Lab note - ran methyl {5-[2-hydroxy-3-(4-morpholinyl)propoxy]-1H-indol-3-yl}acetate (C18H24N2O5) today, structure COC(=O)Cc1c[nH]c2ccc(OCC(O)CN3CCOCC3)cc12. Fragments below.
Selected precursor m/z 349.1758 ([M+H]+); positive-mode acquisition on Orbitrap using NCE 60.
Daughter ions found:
100.075 | 100 <C5H10NO+>
144.102 | 29 <C7H14NO2+>
184.076 | 29 <C12H10NO+>
126.091 | 14 <C7H12NO+>
70.065 | 9 <C4H8N+>
130.065 | 8 <C9H8N+>
56.049 | 6 <C3H6N+>
86.060 | 5 <C4H8NO+>
158.060 | 4 <C10H8NO+>
72.080 | 3 <C4H10N+>
98.096 | 3 <C6H12N+>
202.086 | 3 <C12H12NO2+>
160.076 | 3 <C10H10NO+>
156.081 | 3 <C11H10N+>
190.086 | 3 <C11H12NO2+>
122.023 | 2
146.060 | 2 <C9H8NO+>
218.082 | 2 <C12H12NO3+>
128.107 | 2 <C7H14NO+>
